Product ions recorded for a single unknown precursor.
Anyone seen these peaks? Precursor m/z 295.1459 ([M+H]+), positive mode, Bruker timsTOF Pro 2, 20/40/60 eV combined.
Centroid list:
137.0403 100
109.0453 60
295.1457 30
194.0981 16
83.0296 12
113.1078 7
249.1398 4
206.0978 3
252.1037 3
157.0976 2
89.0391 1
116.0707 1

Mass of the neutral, [M+H]+ basis: 295.1459 - 1.0073 = 294.1386 Da
How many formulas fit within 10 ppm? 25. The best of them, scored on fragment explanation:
C15H19FN2O3 +2.2 ppm, 99%
C9H20FN6O2P +5.7 ppm, 51%
C18H18N2O2 +6.1 ppm, 65%
C8H16F2N8O2 +7.5 ppm, 51%
C15H19FN2O3 explains m/z 109.0453 as C7H6F+, a fragment for which C18H18N2O2 has no subformula.
Preferred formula C15H19FN2O3 -- +2.2 ppm, RDBE 7, strongest fragment support.
With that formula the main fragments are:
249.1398 C14H18FN2O+, loss of formic acid (or H2O + CO) (CH2O2)
194.0981 C11H13FNO+, loss of C4H7NO2
137.0403 C8H6FO+, loss of C7H14N2O2
113.1078 C6H13N2+, loss of C9H7FO3
109.0453 C7H6F+, loss of C8H14N2O3; fluorobenzyl
Each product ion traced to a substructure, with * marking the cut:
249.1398 *CN1CCCN(C(=O)c2ccc(F)c(C)c2)CC1
137.0403 *C(=O)c1ccc(F)c(C)c1
113.1078 *CN1CCCN(*)CC1
109.0453 *c1ccc(F)c(C)c1
Final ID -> Cc1cc(C(=O)N2CCCN(CC(=O)O)CC2)ccc1F | C15H19FN2O3
